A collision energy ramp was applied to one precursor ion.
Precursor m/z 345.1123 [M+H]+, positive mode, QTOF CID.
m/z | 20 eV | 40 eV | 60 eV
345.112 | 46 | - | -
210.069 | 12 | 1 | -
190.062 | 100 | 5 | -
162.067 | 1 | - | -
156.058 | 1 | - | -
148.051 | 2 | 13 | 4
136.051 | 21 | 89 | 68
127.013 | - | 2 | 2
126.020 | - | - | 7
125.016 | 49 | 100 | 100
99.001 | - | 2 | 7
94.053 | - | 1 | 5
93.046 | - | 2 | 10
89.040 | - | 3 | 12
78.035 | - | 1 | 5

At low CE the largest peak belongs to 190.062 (C9H8N3O2+); by high CE, 125.016 (C7H6Cl+) is largest.
{"formula": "C17H17ClN4O2", "name": "N-[(4-chlorophenyl)methyl]-N-methyl-3-{3-oxo-2H,3H-[1,2,4]triazolo[4,3-a]pyridin-2-yl}propanamide", "smiles": "c12ccccn1c(=O)n(CCC(=O)N(C)Cc1ccc(Cl)cc1)n2"}
